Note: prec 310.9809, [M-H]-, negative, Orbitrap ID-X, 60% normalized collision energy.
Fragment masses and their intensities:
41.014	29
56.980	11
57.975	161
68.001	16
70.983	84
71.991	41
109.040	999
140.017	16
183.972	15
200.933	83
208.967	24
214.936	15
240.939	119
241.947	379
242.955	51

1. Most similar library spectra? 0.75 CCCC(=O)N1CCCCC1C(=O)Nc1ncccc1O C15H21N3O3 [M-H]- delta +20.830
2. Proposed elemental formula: C13H10Cl2N2OS
3. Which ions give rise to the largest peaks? 242.955 C9H5Cl2N2S-; 241.947 C9H4Cl2N2S-; 240.939 C9H3Cl2N2S-
4. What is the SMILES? O=C(Nc1nc(-c2ccc(Cl)c(Cl)c2)cs1)C1CC1
